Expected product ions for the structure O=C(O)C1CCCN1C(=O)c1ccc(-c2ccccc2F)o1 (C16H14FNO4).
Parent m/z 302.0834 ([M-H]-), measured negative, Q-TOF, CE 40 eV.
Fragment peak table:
78.034 : 2 C5H4N-
78.037 : 3
95.031 : 17 C6H4F-
140.026 : 7 C10H4O-
141.035 : 27 C10H5O-
161.041 : 17 C10H6FO-
162.057 : 100
169.030 : 10 C11H5O2-
210.055 : 2 C13H8NO2-
238.086 : 3 C15H12NO2-
258.094 : 16 C15H13FNO2-
CCS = 169.1
